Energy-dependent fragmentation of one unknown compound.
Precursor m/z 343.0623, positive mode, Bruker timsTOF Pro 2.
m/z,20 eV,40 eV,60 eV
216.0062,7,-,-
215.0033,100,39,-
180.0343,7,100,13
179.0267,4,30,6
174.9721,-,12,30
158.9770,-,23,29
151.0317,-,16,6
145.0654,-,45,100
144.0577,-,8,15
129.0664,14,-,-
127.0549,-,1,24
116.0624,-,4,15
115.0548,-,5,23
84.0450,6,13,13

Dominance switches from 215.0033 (C10H9Cl2O+) to 145.0654 (C10H9O+) across the collision energy range.
- What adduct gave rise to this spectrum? [M+H]+
- Which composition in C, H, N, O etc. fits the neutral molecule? C15H16Cl2N2O3
- Assigned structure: O=C1CCC(C(=O)NC2CCCOc3c2ccc(Cl)c3Cl)N1
